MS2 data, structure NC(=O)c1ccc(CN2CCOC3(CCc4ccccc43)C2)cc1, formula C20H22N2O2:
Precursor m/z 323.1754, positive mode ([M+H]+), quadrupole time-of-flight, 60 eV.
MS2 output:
77.0395; 9 "C6H5+" | 79.0552; 6 "C6H7+" | 106.0659; 100 "C7H8N+" | 127.0549; 2 "C10H7+" | 128.0625; 7 "C10H8+" | 129.0696; 4 "C10H9+" | 134.0607; 4 "C8H8NO+"
